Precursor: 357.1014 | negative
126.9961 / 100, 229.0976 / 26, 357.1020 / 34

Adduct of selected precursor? [M-H]-. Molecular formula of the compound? C19H19ClN2O3. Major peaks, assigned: 229.0976 C13H13N2O2-; 126.9961 C6H4ClO-. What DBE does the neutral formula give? 11. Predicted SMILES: O=C(c1cc2c([nH]c1=O)CCCC2)N1CC(Oc2ccccc2Cl)C1. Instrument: Bruker timsTOF Pro 2. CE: 20 eV. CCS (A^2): 194.2.
